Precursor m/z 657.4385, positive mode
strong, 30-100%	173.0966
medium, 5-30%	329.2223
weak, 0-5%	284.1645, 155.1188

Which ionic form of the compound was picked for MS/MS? [2M+H]+
Theoretical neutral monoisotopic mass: 328.2151
Formula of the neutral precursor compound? C20H28N2O2
Ion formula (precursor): C40H57N4O4+
Name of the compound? 1-(3-cyclopentylbenzoyl)-N,N-dimethylpiperidine-4-carboxamide
Predicted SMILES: CN(C)C(=O)C1CCN(C(=O)c2cccc(C3CCCC3)c2)CC1
Which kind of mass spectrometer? Bruker timsTOF Pro 2
Energy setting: 60 eV
CCS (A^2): 265.6
